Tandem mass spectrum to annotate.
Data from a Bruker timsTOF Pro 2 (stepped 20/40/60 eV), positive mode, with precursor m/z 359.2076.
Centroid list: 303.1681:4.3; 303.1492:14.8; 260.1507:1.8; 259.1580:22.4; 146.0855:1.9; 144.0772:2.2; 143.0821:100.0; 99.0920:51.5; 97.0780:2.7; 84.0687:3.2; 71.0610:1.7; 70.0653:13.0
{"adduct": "[M+H]+", "neutral_mass": "358.2005", "precursor_ion": "C19H27N4O3+", "neutral_losses": "C4H8 (butene) to 303.1492, C5H8O2 (C5H8O2 (Boc group as isobutene + CO2)) to 259.1580", "formula": "C19H26N4O3", "groups": "tertiary amine, carbamate, benzene ring, piperazine", "name": "tert-butyl 4-[(5-benzyl-1,3,4-oxadiazol-2-yl)methyl]piperazine-1-carboxylate", "smiles": "CC(C)(C)OC(=O)N1CCN(Cc2nnc(Cc3ccccc3)o2)CC1"}
